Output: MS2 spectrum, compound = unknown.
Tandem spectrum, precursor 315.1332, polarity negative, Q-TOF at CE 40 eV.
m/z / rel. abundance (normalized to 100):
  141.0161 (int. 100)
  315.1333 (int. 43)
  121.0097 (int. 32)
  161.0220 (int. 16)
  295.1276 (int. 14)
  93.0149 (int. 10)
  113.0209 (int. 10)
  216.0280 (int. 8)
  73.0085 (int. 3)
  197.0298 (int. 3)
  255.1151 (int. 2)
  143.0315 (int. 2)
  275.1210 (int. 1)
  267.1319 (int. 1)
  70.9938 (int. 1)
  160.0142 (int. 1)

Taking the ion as [M-H]-, the neutral mass is 315.1332 + 1.0073 = 316.1405 Da.
Taking C15H19F3N2O2 from the 42 candidates at 10 ppm (+1.9 ppm error, RDBE 6).
Top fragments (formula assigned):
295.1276 C15H17F2N2O2-, loss of hydrogen fluoride (FH)
161.0220 C7H4F3O-, loss of C8H14N2O
141.0161 C7H3F2O-, loss of C8H15FN2O
121.0097 C7H2FO-, loss of C8H16F2N2O
113.0209 C6H3F2-, loss of C9H15FN2O2
Fragment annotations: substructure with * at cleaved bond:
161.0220 *c1cc(O)ccc1C(F)(F)F
All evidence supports C15H19F3N2O2 with the connectivity C(=O)(NCC1CCN(C)CC1)c1cc(O)ccc1C(F)(F)F.
